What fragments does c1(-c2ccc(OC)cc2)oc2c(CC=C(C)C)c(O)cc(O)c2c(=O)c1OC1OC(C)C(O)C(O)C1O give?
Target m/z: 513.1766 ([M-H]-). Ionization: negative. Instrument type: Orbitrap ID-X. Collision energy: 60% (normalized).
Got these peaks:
217.050 37
268.037 18
280.037 17
295.060 12
296.031 16
308.031 34
323.091 100
351.086 92
